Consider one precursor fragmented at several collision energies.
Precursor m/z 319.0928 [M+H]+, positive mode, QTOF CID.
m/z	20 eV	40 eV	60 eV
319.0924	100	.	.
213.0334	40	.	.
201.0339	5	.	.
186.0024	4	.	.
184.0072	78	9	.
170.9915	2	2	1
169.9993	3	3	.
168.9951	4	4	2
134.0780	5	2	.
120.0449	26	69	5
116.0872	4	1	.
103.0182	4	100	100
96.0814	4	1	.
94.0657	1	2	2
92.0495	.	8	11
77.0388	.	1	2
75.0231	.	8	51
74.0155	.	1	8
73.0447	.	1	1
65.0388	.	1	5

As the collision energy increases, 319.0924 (C13H17F2N2O3S+) gives way to 103.0182 (C7H3O+) as the dominant ion.
Assigned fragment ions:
213.0334 C8H9N2O3S+, 184.0072 C7H6NO3S+, 120.0449 C7H6NO+, 103.0182 C7H3O+, 92.0495 C6H6N+, 75.0231 C6H3+
Which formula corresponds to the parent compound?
C13H16F2N2O3S
Q: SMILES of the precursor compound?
C(C(F)F)C1(C)CN(S(=O)(=O)c2ccc(C(N)=O)cc2)C1
